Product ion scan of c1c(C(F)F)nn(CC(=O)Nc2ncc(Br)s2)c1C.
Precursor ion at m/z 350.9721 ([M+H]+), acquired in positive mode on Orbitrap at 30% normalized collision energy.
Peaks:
113.0508 2 C5H6FN2+
123.0552 11 C6H7N2O+
127.0665 28 C6H8FN2+
145.0571 30 C6H7F2N2+
153.0458 46 C7H6FN2O+
173.0521 100 C7H7F2N2O+
178.9273 84 C3H4BrN2S+
190.9273 8 C4H4BrN2S+
204.9065 5 C4H2BrN2OS+
218.9221 34 C5H4BrN2OS+
310.9595 17 C10H8BrN4OS+
330.9655 17 C10H9BrFN4OS+
350.9717 2 C10H10BrF2N4OS+
